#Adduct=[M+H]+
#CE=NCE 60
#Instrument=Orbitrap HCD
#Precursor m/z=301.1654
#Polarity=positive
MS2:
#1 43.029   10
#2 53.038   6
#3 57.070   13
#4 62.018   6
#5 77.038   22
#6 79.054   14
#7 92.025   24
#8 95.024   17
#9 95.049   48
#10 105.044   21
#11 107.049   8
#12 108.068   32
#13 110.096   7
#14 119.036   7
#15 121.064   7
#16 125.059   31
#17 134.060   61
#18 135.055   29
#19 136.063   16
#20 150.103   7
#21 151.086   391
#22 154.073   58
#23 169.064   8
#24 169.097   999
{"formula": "C16H20N4O2", "fragments": "151.086 C8H11N2O+, 134.060 C8H8NO+, 108.068 C6H8N2+, 95.049 C6H7O+", "diagnostic_ions": "77.038 = phenyl", "smiles": "COc1ccc(C=NNC(=O)c2cc(C(C)(C)C)[nH]n2)cc1"}
